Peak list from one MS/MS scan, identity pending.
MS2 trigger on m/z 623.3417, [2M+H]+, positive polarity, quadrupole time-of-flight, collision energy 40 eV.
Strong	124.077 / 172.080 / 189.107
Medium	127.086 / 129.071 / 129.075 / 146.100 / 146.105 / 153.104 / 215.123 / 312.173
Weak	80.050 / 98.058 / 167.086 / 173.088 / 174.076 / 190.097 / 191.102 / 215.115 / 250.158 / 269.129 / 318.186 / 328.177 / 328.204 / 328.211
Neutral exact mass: 311.1667
Looking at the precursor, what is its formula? C30H51N6O4S2+
Which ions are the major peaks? 189.107 C8H17N2OS+, 172.080 C8H14NOS+, 124.077 C7H10NO+
Give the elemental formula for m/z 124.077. C7H10NO+
Assigned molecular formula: C15H25N3O2S
Ring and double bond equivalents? 5
Functional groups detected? urea, thioether
Can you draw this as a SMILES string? O=C(NC1CCC(SCC)C1)NC(C)c1c(C)noc1C
